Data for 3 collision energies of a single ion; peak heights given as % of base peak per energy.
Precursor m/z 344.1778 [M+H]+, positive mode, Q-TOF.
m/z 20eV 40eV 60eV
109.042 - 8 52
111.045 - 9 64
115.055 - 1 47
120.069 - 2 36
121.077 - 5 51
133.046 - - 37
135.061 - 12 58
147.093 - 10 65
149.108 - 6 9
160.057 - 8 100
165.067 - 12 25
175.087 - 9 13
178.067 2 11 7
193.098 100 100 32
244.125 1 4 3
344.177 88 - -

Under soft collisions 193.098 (C10H13N2O2+) leads; under hard collisions 160.057 (C10H7FN+) leads.
Fragments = 193.098 C10H13N2O2+; 178.067 C10H9FNO+; 175.087 C10H11N2O+; 165.067 C8H9N2O2+; 160.057 C10H7FN+; 135.061 C9H8F+; 133.046 C9H6F+; 111.045 C6H7O2+
Formula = C19H22FN3O2
Name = 5-fluoro-2-[(2R,3R)-2-(1-methyl-1H-imidazol-2-yl)oxane-3-carbonyl]-1,2,3,4-tetrahydroisoquinoline
Smiles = Cn1ccnc1C1OCCCC1C(=O)N1CCc2c(F)cccc2C1
